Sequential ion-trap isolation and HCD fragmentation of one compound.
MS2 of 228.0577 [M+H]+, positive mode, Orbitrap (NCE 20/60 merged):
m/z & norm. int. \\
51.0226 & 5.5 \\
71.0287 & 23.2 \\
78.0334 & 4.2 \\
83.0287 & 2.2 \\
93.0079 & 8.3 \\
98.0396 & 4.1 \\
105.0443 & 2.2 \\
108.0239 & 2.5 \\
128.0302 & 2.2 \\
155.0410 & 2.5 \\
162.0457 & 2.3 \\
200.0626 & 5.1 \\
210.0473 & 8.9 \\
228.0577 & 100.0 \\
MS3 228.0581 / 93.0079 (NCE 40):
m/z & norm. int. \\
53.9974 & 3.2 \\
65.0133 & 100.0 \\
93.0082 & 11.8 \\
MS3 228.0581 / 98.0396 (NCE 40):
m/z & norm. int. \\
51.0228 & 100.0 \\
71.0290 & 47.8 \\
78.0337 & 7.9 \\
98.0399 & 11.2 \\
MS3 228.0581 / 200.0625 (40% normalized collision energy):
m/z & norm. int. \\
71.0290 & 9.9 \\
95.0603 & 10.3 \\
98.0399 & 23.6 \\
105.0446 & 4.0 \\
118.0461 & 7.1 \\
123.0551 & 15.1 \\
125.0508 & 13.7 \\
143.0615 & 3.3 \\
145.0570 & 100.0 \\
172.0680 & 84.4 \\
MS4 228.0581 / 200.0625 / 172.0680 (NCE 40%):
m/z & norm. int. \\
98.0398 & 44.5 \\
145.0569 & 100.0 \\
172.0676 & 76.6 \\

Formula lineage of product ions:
C9H8F2N3O2+, minus CO gives C8H8F2N3O+, minus CO gives C7H8F2N3+
Q: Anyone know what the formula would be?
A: C9H7F2N3O2
Q: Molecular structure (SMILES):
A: Cc1cc(C(F)F)n2ncc(C(=O)O)c2n1
